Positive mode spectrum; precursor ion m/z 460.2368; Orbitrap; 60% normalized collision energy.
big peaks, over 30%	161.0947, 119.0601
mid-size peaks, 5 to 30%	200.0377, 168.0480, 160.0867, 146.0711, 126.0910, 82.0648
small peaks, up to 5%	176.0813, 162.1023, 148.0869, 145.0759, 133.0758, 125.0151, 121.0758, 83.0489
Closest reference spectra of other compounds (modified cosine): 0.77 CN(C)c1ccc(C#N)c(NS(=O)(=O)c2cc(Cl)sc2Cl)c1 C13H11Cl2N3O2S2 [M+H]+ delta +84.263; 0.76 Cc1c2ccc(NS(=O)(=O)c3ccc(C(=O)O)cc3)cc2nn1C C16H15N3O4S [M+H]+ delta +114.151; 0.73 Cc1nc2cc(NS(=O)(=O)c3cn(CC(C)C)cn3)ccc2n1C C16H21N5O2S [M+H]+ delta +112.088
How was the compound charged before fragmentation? [M+H]+
Formula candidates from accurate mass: C15H37N7O5S2 (-0.5 ppm), C23H33N5O3S (-1.9 ppm), C15H35ClFN9O2S (-2.6 ppm); 63 CHNOPSFCl formulas within 5 ppm
What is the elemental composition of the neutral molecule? C23H33N5O3S
Report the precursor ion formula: C23H34N5O3S+
MS2 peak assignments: 200.0377 C8H10NO3S+, 161.0947 C9H11N3+, 160.0867 C9H10N3+, 146.0711 C8H8N3+, 145.0759 C9H9N2+, 126.0910 C7H12NO+, 119.0601 C7H7N2+, 82.0648 C5H8N+
If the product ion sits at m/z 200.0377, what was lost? C15H24N4
Inferred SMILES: Cc1c(C(=O)N2CCC(C)CC2)c(S(=O)(=O)N2CCN(c3ccccn3)CC2)c(C)n1C
Identify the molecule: 1-(PYRIDIN-2-YL)-4-{[1,2,5-TRIMETHYL-4-(4-METHYLPIPERIDINE-1-CARBONYL)-1H-PYRROL-3-YL]SULFONYL}PIPERAZINE
